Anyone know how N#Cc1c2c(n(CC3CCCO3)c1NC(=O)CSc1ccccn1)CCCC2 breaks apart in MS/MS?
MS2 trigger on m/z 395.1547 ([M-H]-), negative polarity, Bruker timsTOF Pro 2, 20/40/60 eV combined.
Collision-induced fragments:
data = [(395.155,100,"C21H23N4O2S-"),(321.174,30),(261.107,19,"C14H17N2OS-"),(237.115,34),(186.067,8,"C10H8N3O-"),(160.088,55,"C9H10N3-"),(132.057,7),(110.007,39,"C5H4NS-")]
